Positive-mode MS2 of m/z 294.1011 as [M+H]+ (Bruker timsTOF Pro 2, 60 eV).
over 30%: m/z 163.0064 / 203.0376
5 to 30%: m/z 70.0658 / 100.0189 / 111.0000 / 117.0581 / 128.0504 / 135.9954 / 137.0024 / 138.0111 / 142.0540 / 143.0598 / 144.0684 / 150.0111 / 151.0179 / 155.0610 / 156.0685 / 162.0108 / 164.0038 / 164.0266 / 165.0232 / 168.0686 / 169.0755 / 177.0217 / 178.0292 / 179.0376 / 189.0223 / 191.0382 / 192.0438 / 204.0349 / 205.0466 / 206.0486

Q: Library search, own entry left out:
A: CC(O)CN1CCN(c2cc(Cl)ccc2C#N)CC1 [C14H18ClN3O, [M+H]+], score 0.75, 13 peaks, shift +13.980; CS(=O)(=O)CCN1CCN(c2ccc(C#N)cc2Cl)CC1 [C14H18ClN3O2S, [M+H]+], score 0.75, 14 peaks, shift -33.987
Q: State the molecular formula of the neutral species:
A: C14H16ClN3O2
Q: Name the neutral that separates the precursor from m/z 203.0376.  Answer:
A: C3H9NO2
Q: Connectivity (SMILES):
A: COCCN1CCN(c2cc(Cl)ccc2C#N)CC1=O
